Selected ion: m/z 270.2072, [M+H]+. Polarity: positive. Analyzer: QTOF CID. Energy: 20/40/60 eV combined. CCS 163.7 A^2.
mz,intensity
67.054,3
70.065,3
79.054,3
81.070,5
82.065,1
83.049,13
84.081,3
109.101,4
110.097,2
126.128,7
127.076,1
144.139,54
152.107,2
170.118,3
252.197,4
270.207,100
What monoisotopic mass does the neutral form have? 269.1991
Candidate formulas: C15H27NO3 (+3.1 ppm), C13H24FN5 (-6.1 ppm), C8H24FN7O2 (+8.8 ppm)
What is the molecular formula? C15H27NO3
Deduce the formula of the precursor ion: C15H28NO3+
Exercise: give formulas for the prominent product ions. 252.197 C15H26NO2+, 170.118 C9H16NO2+, 144.139 C8H18NO+, 126.128 C8H16N+, 109.101 C8H13+, 84.081 C5H10N+, 83.049 C5H7O+, 81.070 C6H9+
Characteristic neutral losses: H2O (water) to 252.197
SMILES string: CC(C)C1(CO)CCN(C(=O)CC2CCOCC2)C1
